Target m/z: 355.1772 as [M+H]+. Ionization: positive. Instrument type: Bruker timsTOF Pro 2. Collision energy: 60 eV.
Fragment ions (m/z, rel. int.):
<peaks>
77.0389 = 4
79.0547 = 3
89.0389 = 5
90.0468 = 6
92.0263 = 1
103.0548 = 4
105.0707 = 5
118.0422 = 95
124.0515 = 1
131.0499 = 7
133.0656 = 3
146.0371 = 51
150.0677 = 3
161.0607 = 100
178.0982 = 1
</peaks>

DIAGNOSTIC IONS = 77.0389 = phenyl
FORMULA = C19H22N4O3
RDBE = 11
SMILES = COc1ccc2oc(CNC3CCCN(c4ncc[nH]c4=O)C3)cc2c1
